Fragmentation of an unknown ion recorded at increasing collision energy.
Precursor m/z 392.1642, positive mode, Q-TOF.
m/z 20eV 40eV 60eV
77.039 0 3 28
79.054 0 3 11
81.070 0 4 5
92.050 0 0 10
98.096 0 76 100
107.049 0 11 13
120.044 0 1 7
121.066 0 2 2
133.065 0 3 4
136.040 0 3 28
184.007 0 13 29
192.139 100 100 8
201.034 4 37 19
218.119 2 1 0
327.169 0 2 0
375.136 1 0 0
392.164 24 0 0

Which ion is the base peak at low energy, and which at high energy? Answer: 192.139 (C12H18NO+) and 98.096 (C6H12N+), respectively.
Question: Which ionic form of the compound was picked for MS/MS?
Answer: [M+H]+
Question: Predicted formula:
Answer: C19H25N3O4S
Question: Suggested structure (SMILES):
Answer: Cc1[nH]c(C(=O)N2CCC(COc3ccccc3)CC2)c(C)c1S(N)(=O)=O
